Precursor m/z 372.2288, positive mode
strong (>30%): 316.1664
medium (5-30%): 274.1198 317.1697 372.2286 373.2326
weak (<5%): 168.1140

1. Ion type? [M+H]+
2. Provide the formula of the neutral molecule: C21H29N3O3
3. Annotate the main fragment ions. 316.1664 C17H22N3O3+, 274.1198 C14H16N3O3+
4. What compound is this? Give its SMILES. Cc1nn(C(C)C)cc1C(=O)NC(C)(C(=O)OC(C)(C)C)c1ccccc1
5. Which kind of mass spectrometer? Bruker timsTOF Pro 2
6. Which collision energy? 20 eV
7. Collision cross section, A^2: 202.9
